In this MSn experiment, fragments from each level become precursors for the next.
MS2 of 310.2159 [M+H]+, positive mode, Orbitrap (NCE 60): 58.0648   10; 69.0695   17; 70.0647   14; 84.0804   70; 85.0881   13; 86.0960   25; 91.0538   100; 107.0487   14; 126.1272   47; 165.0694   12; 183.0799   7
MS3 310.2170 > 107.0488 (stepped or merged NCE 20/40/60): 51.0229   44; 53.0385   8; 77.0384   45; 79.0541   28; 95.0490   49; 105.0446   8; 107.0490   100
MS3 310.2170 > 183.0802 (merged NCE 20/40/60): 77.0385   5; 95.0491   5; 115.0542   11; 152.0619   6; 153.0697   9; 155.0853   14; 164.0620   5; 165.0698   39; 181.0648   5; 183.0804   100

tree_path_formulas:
C21H28NO+ -(C14H21N)-> C7H7O+
C21H28NO+ -(C8H17N)-> C13H11O+
Which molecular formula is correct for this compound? C21H27NO
Name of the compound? Benproperine
Report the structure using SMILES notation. CC(COc1ccccc1Cc1ccccc1)N1CCCCC1
